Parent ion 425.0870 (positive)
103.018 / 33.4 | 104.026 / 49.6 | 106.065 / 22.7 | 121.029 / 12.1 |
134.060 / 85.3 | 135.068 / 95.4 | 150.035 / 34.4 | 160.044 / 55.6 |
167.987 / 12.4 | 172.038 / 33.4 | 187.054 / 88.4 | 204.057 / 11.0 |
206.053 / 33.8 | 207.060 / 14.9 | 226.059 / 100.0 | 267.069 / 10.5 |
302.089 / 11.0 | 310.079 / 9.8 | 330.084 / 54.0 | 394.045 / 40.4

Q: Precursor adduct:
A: [M+H]+
Q: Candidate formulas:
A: C17H23Cl2FN2O3S (+1.6 ppm), C13H25ClO11S (-2.1 ppm), C18H15F3N4O3S (-4.7 ppm), C20H19Cl2FN2O3 (+9.5 ppm); 287 CHNOPSFCl formulas within 10 ppm
Q: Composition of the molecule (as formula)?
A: C18H15F3N4O3S
Q: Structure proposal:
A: CNC(=O)c1ccc(S(=O)(=O)Nc2cnn(-c3ccccc3)c2C(F)(F)F)cc1
Q: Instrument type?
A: Bruker timsTOF Pro 2
Q: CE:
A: 40 eV
Q: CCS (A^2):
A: 193.3
